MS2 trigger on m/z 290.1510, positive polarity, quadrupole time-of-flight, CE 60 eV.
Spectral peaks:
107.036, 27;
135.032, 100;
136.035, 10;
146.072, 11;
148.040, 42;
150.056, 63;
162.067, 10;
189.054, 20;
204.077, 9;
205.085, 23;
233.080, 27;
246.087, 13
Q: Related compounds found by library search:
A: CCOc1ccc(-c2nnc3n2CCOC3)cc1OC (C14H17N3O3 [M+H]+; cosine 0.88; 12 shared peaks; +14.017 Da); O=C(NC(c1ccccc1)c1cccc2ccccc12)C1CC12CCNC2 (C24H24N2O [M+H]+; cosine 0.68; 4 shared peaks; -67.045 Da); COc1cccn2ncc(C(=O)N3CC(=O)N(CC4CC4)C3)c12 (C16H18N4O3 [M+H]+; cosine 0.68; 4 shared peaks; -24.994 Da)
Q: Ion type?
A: [M+H]+
Q: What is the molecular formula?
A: C15H19N3O3
Q: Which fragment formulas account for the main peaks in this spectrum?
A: 246.087 C12H12N3O3+; 233.080 C11H11N3O3+; 204.077 C10H10N3O2+; 162.067 C8H8N3O+; 146.072 C8H8N3+
Q: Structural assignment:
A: CCCOc1ccc(-c2nnc3n2CCOC3)cc1OC
